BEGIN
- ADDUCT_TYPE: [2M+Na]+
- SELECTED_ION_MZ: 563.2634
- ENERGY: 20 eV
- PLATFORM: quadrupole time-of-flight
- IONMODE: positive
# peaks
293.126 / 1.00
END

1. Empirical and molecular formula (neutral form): C16H18N2O2
2. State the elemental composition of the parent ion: C32H36N4NaO4+
3. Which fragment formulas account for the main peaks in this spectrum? 293.126 C16H18N2NaO2+
